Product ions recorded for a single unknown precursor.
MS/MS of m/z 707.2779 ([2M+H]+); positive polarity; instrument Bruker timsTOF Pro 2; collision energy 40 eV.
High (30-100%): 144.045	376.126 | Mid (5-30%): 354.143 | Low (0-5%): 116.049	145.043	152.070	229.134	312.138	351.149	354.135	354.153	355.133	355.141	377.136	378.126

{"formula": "C17H18F3N3O2", "smiles": "CC(=O)N1CC(NC(=O)c2ccc3[nH]ccc3c2)CCC1C(F)(F)F", "name": "N-[1-acetyl-6-(trifluoromethyl)piperidin-3-yl]-1H-indole-5-carboxamide"}
